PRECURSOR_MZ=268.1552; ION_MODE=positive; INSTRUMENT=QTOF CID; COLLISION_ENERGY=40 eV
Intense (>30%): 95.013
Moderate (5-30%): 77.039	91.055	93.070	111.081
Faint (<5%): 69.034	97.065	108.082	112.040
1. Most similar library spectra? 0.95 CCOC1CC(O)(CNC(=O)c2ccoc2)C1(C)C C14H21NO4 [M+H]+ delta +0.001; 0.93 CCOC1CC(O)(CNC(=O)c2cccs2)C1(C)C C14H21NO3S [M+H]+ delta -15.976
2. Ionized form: [M+H]+
3. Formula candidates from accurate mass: C11H22FNO5 (-1.0 ppm), C15H17N5 (-1.8 ppm), C14H21NO4 (+3.2 ppm), C9H22ClN5O2 (+6.4 ppm); 13 CHNOPSFCl formulas within 10 ppm
4. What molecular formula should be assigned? C14H21NO4
5. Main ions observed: 112.040 C5H6NO2+, 111.081 C7H11O+, 95.013 C5H3O2+, 93.070 C7H9+, 91.055 C7H7+, 77.039 C6H5+
6. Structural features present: amide; alcohol; furan
7. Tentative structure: o1cccc1C(=O)NCC1(O)CC(OCC)C1(C)C
